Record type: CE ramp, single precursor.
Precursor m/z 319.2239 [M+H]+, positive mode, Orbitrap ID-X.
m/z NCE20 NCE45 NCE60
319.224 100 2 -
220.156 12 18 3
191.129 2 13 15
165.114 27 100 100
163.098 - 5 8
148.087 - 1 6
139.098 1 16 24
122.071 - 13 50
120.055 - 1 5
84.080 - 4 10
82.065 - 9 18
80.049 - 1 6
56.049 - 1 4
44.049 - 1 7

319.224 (C16H27N6O+) is most intense at low collision energy but is overtaken by 165.114 (C8H13N4+) at high collision energy.
Formula: C16H26N6O
Smiles: CN(C)c1ccc(N2CCN(CC(=O)N3CCCC3)CC2)nn1
